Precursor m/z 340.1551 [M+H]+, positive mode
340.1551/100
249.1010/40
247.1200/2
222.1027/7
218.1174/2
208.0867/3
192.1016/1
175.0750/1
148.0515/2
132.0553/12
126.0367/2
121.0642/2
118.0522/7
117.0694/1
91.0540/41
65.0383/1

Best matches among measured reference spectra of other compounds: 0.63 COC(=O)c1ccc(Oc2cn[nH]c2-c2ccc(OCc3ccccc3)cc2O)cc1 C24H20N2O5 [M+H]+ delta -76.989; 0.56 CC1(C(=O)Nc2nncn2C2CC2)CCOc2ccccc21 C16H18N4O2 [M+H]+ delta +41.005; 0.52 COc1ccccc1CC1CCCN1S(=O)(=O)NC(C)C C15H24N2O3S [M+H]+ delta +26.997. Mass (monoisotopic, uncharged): 339.1484. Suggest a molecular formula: C21H17N5. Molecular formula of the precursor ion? C21H18N5+. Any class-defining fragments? 91.0540 = benzyl/tropylium. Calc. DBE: 16. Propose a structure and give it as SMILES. c1ccc(Cn2c3ccccc3n3c(Nc4ccccc4)nnc23)cc1. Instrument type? Orbitrap ID-X. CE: merged NCE 20/30/45/60.
